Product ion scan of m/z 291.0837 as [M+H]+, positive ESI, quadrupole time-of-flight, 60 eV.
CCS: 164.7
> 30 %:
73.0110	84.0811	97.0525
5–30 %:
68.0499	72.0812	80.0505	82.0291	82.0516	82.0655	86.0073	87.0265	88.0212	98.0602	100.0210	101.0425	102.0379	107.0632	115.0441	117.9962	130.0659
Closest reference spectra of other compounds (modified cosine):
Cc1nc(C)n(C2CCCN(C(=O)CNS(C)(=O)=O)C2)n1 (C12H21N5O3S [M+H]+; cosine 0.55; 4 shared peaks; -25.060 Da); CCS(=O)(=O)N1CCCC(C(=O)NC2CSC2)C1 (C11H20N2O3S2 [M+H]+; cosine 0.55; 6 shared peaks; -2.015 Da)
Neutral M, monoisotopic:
290.0759
Deduce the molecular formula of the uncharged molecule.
C11H18N2O3S2
Precursor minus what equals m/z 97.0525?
C6H12NO2S2
Note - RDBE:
4
In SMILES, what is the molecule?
Cc1noc(C)c1S(=O)(=O)N1CCSC(C)(C)C1
What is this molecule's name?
4-[(3,5-dimethyl-1,2-oxazol-4-yl)sulfonyl]-2,2-dimethylthiomorpholine
